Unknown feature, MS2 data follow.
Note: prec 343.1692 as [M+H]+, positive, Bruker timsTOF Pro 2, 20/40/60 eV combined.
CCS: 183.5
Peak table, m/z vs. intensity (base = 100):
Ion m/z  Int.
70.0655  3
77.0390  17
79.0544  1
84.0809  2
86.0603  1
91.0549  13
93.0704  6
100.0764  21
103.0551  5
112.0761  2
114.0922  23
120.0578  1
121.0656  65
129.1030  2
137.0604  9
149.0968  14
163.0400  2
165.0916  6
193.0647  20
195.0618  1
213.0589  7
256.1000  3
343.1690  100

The [M+H]+ assignment implies a neutral mass of 343.1692 - 1.0073 = 342.1619 Da.
Mass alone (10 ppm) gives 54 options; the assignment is C16H26N2O4S, error +1.7 ppm, RDBE 5.
Interpreting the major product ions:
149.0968 C10H13O+, loss of C6H14N2O3S
121.0656 C8H9O+, loss of C8H18N2O3S
114.0922 C6H12NO+, loss of C10H15NO3S
100.0764 C5H10NO+, loss of C11H17NO3S; methylene-morpholinium
77.0390 C6H5+, loss of C10H22N2O4S; phenyl
Here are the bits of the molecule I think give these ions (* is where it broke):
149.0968 *c1cc(C)c(OCC)cc1C
121.0656 *Oc1cc(C)c(*)cc1C
114.0922 *CCN1CCOCC1
100.0764 *CN1CCOCC1
We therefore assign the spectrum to CCOc1cc(C)c(S(=O)(=O)NCCN2CCOCC2)cc1C, a compound of formula C16H26N2O4S.
